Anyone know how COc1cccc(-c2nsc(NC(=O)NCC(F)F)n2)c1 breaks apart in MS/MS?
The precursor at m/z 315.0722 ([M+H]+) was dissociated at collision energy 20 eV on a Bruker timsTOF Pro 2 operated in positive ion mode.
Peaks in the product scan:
+++ 30-100% at m/z 208.055 315.073 [C12H13F2N4O2S+].
++ 5-30% at m/z 166.033 210.051 234.034 [C10H8N3O2S+].
+ 0-5% at m/z 182.020.
Ion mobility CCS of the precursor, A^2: 170.8
